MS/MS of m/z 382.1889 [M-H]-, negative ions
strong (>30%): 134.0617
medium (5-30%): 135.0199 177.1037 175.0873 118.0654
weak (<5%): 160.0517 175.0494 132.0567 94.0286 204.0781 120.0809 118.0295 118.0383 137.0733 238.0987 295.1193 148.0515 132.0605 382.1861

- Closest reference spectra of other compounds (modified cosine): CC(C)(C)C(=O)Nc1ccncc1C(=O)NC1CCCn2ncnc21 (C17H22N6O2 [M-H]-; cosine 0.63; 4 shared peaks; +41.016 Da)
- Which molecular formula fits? C20H25N5O3
- Can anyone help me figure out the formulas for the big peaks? 177.1037 C10H13N2O-; 175.0873 C10H11N2O-; 160.0517 C8H6N3O-; 134.0617 C8H8NO-; 118.0654 C8H8N-
- Compound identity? N-methyl-4-{[methyl({[2-(morpholin-4-yl)pyridin-3-yl]carbamoyl})amino]methyl}benzamide
- Output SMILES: CNC(=O)c1ccc(CN(C)C(=O)Nc2cccnc2N2CCOCC2)cc1
- Which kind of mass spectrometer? Bruker timsTOF Pro 2
- Which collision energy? 40 eV
- Collision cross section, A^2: 199.5
